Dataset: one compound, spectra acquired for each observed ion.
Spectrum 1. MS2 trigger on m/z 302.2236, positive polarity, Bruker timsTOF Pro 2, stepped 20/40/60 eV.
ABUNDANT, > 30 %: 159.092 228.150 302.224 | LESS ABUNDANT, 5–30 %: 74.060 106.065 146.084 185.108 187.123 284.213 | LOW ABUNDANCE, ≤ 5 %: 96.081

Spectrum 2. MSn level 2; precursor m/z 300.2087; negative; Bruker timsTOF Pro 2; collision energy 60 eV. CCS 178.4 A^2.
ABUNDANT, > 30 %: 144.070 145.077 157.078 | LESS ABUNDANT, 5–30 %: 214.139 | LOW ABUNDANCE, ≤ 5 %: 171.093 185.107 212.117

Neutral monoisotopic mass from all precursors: 301.2163 from 302.2236 as [M+H]+; 301.2160 from 300.2087 as [M-H]-.
- Anyone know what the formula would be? C18H27N3O
- Major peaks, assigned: from the [M+H]+ precursor, 284.213 C18H26N3+, 228.150 C14H18N3+, 187.123 C12H15N2+, 185.108 C12H13N2+, 159.092 C10H11N2+
- Elucidated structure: Cc1ccc2[nH]c(C3CCCN(CCC(C)(C)O)C3)nc2c1
